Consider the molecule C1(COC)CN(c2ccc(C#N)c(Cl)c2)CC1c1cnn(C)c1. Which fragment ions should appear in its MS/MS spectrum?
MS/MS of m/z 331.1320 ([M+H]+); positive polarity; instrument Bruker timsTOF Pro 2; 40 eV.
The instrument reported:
331.133   4 | 258.069   4 | 217.054   8 | 182.084   4 | 181.077   3 | 177.022   3 | 167.119   7 | 165.022   100 | 163.007   7 | 147.093   3 |
135.995   3 | 135.093   23 | 133.077   8 | 130.053   3 | 121.077   6 | 120.069   4 | 109.077   3 | 108.081   5 | 95.061   19 | 94.066   8
